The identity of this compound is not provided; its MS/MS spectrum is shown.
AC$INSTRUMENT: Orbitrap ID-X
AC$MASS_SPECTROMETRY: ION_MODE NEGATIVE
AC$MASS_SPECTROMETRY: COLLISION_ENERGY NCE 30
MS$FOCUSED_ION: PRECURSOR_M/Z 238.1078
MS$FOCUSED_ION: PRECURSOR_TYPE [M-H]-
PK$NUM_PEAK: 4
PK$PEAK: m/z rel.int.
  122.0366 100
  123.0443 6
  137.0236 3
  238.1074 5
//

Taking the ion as [M-H]-, the neutral mass is 238.1078 + 1.0073 = 239.1151 Da.
5 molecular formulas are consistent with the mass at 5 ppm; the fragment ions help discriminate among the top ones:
C7H18ClN5O2 +0.7 ppm, 3%
C6H18N5O3P +1.5 ppm, 100%
C10H19F2NOS -1.9 ppm, 3%
C13H18FNS +2.8 ppm, 0%
C12H17NO4 -2.9 ppm, 100%
Coverage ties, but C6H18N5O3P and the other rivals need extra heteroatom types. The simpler C12H17NO4 is right (-2.9 ppm; RDBE 5).
Peak-by-peak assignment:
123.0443 C7H7O2-, loss of C5H9NO2
122.0366 C7H6O2-, loss of C5H10NO2
Structural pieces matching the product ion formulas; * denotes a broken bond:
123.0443 *Cc1ccc(O)c(O)c1
122.0366 *Cc1ccc(O)c(O)c1
Classification: Phenethylamines
The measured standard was Methyldopate (C12H17NO4), SMILES CCOC(=O)C(C)(N)Cc1ccc(O)c(O)c1.
